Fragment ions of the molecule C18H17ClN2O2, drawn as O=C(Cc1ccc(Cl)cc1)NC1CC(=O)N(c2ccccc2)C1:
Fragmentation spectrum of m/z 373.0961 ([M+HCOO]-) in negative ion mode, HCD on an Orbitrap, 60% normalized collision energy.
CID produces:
# high [>30%]
44.9977 125.0156
# mid [5-30%]
41.9980
